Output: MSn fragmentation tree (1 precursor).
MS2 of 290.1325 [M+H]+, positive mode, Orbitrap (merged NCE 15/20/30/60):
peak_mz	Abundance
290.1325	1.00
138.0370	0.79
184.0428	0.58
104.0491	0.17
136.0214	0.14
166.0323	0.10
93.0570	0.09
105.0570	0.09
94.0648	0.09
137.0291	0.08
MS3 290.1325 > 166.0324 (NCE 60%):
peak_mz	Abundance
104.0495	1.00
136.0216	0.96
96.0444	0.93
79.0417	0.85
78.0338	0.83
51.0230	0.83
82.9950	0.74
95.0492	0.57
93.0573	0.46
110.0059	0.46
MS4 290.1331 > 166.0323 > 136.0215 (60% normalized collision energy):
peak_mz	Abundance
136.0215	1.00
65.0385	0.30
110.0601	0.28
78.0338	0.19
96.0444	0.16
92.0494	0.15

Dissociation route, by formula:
C15H20N3OS+ -(C7H12N2)-> C8H8NOS+ -(CH2O)-> C7H6NS+
Formula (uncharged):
C15H19N3OS
Structure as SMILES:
CCSc1cccnc1C(=O)N1CCC(C)(C#N)CC1
